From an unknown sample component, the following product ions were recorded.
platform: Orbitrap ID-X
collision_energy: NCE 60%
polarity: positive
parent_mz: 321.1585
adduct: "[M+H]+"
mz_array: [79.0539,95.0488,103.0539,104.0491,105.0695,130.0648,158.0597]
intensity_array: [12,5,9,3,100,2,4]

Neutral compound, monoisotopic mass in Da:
320.1525
Assign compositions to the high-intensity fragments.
105.0695 C8H9+; 103.0539 C8H7+; 79.0539 C6H7+
Identify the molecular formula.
C20H20N2O2
Molecular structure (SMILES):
Cc1ccccc1CNC(=O)CCc1conc1-c1ccccc1
Give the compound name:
N-[(2-METHYLPHENYL)METHYL]-3-(3-PHENYL-1,2-OXAZOL-4-YL)PROPANAMIDE
